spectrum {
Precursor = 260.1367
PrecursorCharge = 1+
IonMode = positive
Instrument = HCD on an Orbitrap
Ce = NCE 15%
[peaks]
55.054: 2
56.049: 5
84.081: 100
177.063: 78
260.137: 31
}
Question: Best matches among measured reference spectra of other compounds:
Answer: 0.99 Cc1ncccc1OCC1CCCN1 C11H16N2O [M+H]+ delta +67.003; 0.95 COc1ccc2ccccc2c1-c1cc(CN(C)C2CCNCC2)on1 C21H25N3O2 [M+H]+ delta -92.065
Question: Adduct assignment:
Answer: [M+H]+
Question: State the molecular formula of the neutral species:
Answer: C12H16F3N3
Question: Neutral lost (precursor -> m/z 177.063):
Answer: C5H9N
Question: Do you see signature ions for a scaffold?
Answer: 84.081 = tetrahydropyridinium (piperidine type)
Question: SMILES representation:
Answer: CN(c1ccnc(C(F)(F)F)c1)C1CCNCC1
